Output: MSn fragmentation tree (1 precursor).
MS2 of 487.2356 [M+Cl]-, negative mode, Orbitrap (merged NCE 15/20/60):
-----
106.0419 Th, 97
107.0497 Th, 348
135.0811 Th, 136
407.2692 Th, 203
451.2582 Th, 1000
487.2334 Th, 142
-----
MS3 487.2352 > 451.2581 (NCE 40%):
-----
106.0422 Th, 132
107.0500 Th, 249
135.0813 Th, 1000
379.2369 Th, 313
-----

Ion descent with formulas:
C27H36ClN2O4- -(ClH)-> C27H35N2O4-
Question: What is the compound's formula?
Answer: C27H36N2O4
Question: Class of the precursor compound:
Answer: Piperidines / Phenylpiperidines
Question: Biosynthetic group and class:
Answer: Terpenoids; Diterpenoids; Abietane diterpenoids
Question: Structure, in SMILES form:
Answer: CCOc1cc(CC(=O)NC(CC(C)C)c2ccccc2N2CCCCC2)ccc1C(=O)O
Question: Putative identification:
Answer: Repaglinide
Question: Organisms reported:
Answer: Salvia regla
